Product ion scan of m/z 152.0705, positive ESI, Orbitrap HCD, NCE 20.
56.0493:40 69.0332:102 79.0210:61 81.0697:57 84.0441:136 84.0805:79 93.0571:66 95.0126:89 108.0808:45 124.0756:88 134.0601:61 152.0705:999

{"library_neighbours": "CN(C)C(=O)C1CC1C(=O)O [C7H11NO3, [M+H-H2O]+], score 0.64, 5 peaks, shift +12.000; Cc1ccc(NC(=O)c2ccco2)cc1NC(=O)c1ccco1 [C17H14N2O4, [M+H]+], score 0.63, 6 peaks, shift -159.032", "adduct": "[M+H-H2O]+", "candidate_formulas": "C8H11NO3 (-0.6 ppm), C6H13F2NS (+0.7 ppm)", "formula": "C8H11NO3", "fragments": "95.0126 C5H3O2+, 84.0441 C4H6NO+, 69.0332 C4H5O+", "rdbe": "4", "name": "1-(cyclopropylcarbamoyl)cyclopropane-1-carboxylic acid", "smiles": "O=C(O)C1(C(=O)NC2CC2)CC1"}
